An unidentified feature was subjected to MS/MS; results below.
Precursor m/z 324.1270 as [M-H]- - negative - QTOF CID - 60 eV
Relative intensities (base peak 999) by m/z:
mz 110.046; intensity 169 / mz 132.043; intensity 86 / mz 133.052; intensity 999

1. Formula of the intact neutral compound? C17H16FN5O
2. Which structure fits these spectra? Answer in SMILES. C1C(C(=O)Nc2nc3cnccc3[nH]2)CCN1c1ccccc1F
3. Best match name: 1-(2-fluorophenyl)-N-{1H-imidazo[4,5-c]pyridin-2-yl}pyrrolidine-3-carboxamide
